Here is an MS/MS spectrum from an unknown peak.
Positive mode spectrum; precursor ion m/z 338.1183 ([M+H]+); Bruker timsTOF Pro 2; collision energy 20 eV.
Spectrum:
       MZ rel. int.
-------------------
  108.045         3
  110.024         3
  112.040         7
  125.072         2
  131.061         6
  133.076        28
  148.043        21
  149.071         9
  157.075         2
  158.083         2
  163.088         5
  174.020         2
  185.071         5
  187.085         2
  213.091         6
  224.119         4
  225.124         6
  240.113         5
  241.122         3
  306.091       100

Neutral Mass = 337.1096
Precursor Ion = C15H20N3O4S+
Fragments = 306.091 C14H16N3O3S+, 240.113 C14H14N3O+, 185.071 C11H9N2O+, 163.088 C9H11N2O+, 149.071 C8H9N2O+, 148.043 C5H10NO2S+, 133.076 C8H9N2+, 131.061 C8H7N2+
Formula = C15H19N3O4S
Smiles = COCc1ccccc1-c1noc(CC2CNCCS2(=O)=O)n1
